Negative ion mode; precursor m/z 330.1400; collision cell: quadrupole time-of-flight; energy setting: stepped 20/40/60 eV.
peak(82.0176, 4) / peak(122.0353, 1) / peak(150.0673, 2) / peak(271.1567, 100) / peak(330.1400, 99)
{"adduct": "[M-H]-", "formula": "C16H21N5OS", "name": "2-(2-{[methyl(phenyl)amino]methyl}pyrrolidin-1-yl)-N-(1,3,4-thiadiazol-2-yl)acetamide", "smiles": "CN(CC1CCCN1CC(=O)Nc1nncs1)c1ccccc1"}
